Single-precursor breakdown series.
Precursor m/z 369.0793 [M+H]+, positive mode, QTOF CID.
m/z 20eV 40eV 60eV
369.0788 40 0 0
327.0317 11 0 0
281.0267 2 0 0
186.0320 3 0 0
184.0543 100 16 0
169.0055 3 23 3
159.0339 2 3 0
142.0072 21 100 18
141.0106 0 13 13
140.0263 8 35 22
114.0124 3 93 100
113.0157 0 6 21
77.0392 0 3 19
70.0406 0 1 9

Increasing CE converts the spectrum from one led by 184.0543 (C7H10N3OS+) to one led by 114.0124 (C3H4N3S+).
Question: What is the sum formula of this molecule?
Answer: C15H17ClN4O3S
Question: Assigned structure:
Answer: CC(C)n1cnnc1SCC(=O)NC(C(=O)O)c1ccc(Cl)cc1
Question: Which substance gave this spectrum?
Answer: 2-(4-chlorophenyl)-2-(2-{[4-(propan-2-yl)-4H-1,2,4-triazol-3-yl]sulfanyl}acetamido)acetic acid
